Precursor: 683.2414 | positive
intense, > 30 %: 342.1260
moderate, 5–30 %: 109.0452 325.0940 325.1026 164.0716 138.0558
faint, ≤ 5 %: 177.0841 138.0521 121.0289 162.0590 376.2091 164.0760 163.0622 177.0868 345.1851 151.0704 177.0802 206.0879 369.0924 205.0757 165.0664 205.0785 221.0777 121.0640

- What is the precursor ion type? [2M+H]+
- Formula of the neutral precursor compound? C18H16FN3O3
- Ion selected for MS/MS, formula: C36H33F2N6O6+
- Interpreted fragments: 109.0452 C7H6F+
- Annotated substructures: amide; benzene ring; aryl fluoride
- Give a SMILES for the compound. CC(Oc1ccc(C(N)=O)cc1)c1nc(Cc2ccc(F)cc2)no1
- Instrument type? Bruker timsTOF Pro 2
- CE: 40 eV
- CCS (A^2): 244.6
